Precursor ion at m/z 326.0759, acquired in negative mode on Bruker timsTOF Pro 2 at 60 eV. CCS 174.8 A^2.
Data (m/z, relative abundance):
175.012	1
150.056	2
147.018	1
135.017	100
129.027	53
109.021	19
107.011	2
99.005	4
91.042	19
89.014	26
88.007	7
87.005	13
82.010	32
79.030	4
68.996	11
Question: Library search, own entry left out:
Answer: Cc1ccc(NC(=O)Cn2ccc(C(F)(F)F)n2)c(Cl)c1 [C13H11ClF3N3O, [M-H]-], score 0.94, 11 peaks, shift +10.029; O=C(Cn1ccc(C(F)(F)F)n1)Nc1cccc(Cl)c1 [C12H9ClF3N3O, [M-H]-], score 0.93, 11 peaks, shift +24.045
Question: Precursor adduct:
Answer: [M-H]-
Question: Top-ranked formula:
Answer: C14H12F3N3O3
Question: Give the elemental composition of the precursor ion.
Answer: C14H11F3N3O3-
Question: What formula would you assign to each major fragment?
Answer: 135.017 C4H2F3N2-, 129.027 C5H3F2N2-, 109.021 C5H2FN2-, 89.014 C5HN2-, 68.996 CF3-
Question: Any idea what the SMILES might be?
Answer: COC(=O)c1cccc(NC(=O)Cn2ccc(C(F)(F)F)n2)c1
